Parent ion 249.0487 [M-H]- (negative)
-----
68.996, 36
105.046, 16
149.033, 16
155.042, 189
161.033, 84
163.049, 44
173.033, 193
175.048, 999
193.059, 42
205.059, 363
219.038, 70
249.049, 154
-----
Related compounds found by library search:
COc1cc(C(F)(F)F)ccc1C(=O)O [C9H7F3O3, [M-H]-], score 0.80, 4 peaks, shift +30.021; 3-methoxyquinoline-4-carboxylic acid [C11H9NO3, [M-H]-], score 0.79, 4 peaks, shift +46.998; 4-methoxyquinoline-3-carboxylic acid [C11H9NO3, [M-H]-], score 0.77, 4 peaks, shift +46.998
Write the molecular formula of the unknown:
C9H9F3N2O3
Resolved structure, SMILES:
C(F)(F)(F)c1nn(CC(=O)O)c2c1COCC2
Which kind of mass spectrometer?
Orbitrap ID-X
Energy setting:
NCE 20%
